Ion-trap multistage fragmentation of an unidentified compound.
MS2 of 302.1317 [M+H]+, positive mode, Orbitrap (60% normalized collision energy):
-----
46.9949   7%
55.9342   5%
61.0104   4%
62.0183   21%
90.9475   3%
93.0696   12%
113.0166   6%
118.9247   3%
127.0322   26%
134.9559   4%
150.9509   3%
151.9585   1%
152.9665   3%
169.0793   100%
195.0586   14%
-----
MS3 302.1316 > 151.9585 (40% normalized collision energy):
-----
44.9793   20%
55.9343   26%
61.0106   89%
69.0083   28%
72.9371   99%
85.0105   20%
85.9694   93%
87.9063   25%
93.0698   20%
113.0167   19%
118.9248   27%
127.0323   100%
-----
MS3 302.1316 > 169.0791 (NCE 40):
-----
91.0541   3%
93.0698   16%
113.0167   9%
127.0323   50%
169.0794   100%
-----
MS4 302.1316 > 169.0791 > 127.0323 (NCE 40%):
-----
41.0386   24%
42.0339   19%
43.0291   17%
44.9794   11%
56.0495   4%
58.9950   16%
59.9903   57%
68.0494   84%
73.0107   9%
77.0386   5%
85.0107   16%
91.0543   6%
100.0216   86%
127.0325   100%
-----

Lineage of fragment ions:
C16H20N3OS+ -(C8H7NO)-> C8H13N2S+ -(C3H6)-> C5H7N2S+
So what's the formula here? C16H19N3OS
Substance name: 1-(4-methylphenyl)-3-(6-methyl-4,5,6,7-tetrahydro-1,3-benzothiazol-2-yl)urea
Write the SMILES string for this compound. Cc1ccc(NC(=O)Nc2nc3c(s2)CC(C)CC3)cc1
